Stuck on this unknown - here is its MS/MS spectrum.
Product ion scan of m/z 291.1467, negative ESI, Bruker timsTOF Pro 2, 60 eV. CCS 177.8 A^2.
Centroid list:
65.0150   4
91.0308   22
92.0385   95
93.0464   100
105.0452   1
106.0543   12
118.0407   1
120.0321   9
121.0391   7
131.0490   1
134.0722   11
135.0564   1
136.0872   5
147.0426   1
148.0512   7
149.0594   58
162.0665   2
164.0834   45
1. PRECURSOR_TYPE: [M-H]-
2. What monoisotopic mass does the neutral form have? 292.1535
3. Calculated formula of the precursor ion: C14H19N4O3-
4. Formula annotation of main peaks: 164.0834 C8H10N3O-; 93.0464 C5H5N2-; 92.0385 C5H4N2-
5. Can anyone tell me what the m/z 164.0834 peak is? C8H10N3O-
6. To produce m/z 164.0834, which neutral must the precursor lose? C6H9NO2
7. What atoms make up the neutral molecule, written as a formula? C14H20N4O3
8. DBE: 7
9. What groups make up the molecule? amide; urea; pyridine
10. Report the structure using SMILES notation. CN(C)C(=O)c1cc(NC(=O)NCC2CCCO2)ccn1
